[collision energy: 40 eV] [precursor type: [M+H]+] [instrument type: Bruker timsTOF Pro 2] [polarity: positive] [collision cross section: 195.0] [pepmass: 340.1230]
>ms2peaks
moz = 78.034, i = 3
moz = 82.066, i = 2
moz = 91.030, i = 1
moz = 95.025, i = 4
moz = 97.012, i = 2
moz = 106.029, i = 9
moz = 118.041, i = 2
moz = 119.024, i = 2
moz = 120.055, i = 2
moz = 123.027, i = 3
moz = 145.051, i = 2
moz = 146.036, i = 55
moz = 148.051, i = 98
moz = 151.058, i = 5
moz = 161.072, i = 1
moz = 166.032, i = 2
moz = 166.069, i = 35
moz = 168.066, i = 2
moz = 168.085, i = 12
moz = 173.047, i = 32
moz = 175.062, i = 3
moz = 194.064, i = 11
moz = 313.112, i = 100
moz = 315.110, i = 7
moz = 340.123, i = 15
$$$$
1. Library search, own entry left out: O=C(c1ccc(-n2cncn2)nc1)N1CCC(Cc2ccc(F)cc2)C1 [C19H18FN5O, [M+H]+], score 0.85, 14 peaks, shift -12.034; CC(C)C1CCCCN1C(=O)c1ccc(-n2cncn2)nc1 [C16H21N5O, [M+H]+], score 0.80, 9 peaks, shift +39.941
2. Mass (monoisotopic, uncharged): 339.1154
3. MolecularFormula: C17H17N5OS
4. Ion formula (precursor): C17H18N5OS+
5. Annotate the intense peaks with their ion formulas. 194.064 C10H12NOS+, 175.062 C8H7N4O+, 173.047 C8H5N4O+, 168.085 C9H14NS+, 166.069 C9H12NS+, 151.058 C9H11S+, 106.029 C6H4NO+, 78.034 C5H4N+
6. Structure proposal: O=C(c1ccc(-n2cncn2)nc1)N1CCC(c2ccsc2)CC1
